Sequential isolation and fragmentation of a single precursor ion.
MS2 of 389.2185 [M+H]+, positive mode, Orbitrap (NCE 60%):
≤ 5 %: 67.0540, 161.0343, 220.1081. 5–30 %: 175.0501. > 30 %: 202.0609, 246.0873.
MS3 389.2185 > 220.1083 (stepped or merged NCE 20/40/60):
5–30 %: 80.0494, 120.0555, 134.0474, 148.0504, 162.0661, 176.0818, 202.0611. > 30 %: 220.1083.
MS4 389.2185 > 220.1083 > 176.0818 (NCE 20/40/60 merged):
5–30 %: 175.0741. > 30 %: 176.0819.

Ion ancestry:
C20H29N4O4+ -(C9H15NO2)-> C11H14N3O2+ -(C2H4O)-> C9H10N3O+
Deduce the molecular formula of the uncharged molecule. C20H28N4O4. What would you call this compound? 1-[(1-hydroxycycloheptyl)methyl]-3-[2-(morpholin-4-yl)-1,3-benzoxazol-6-yl]urea. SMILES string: O=C(NCC1(O)CCCCCC1)Nc1ccc2nc(N3CCOCC3)oc2c1.
